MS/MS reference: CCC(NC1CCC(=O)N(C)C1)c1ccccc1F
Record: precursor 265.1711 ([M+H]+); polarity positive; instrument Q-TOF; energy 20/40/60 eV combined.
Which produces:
83.030 = 8
98.061 = 3 "C5H8NO+"
109.045 = 100 "C7H6F+"
112.076 = 16 "C6H10NO+"
129.103 = 28 "C6H13N2O+"
137.077 = 12 "C9H10F+"
Ion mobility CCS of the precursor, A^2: 161.9
